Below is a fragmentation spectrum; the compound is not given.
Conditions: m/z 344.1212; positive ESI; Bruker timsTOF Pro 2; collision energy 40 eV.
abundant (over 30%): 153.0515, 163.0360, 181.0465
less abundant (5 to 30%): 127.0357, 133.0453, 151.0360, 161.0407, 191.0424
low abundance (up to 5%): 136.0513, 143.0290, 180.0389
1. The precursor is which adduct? [M+H]+
2. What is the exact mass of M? 343.1132
3. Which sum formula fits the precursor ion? C18H16F2N3O2+
4. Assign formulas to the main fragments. 191.0424 C10H5F2N2+, 153.0515 C9H7F2+, 133.0453 C9H6F+
5. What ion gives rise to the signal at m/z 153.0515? C9H7F2+
6. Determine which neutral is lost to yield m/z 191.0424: C8H11NO2
7. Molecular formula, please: C18H15F2N3O2
8. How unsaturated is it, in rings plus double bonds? 12
9. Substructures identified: benzene ring, aryl fluoride
10. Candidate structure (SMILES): Fc1ccc(C2CC2c2nc(-c3coc(C4CCC4)n3)no2)c(F)c1
11. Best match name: rac-3-(2-cyclobutyl-1,3-oxazol-4-yl)-5-[(1R,2R)-2-(2,4-difluorophenyl)cyclopropyl]-1,2,4-oxadiazole
